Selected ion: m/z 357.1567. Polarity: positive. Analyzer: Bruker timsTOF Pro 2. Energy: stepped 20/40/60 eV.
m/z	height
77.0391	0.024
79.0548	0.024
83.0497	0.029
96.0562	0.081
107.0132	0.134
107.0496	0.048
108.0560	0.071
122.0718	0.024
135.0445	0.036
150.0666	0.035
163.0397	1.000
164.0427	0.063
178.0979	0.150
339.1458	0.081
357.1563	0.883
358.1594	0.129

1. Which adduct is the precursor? [M+H]+
2. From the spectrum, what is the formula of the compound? C18H20N4O4
3. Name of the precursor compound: N-[(3S,4S)-3-[(pyrimidin-4-yl)amino]oxan-4-yl]-2,3-dihydro-1,4-benzodioxine-5-carboxamide
4. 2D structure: c12c(cccc1C(=O)NC1CCOCC1Nc1ccncn1)OCCO2
